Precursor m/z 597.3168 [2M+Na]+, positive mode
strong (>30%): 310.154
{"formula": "C16H21N3O2", "fragments": "310.154 C16H21N3NaO2+", "smiles": "c1(C(=O)NC(c2ccccn2)C(C)C)cc(C(C)C)on1", "name": "N-[2-methyl-1-(pyridin-2-yl)propyl]-5-(propan-2-yl)-1,2-oxazole-3-carboxamide", "instrument": "Bruker timsTOF Pro 2", "collision_energy": "40 eV", "ccs": "261.7"}
